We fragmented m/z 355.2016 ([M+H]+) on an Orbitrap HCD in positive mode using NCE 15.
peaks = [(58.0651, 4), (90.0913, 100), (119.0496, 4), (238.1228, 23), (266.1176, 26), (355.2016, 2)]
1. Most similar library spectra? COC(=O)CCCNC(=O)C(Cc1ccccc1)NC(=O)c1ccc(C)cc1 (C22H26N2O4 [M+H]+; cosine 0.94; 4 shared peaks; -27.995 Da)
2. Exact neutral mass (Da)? 354.1943
3. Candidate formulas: C21H26N2O3 (-0.1 ppm), C18H27FN2O4 (-3.3 ppm), C21H29ClF2 (+4.9 ppm); 21 CHNOPSFCl formulas within 5 ppm
4. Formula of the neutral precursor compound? C21H26N2O3
5. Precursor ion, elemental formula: C21H27N2O3+
6. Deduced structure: COCCCNC(=O)C(Cc1ccccc1)NC(=O)c1ccc(C)cc1
